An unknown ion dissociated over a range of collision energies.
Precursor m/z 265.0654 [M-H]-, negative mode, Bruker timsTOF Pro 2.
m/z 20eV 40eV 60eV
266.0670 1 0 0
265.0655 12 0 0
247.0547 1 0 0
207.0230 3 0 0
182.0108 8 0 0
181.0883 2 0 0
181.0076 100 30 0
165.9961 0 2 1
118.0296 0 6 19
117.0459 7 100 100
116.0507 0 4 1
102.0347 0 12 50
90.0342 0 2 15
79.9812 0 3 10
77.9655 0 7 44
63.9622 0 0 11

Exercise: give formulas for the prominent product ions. 181.0076 C7H5N2O2S-, 102.0347 C7H4N-, 77.9655 NO2S-, 63.9622 O2S-
Candidate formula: C12H14N2O3S
2D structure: CC1(O)CC(NS(=O)(=O)c2cccc(C#N)c2)C1
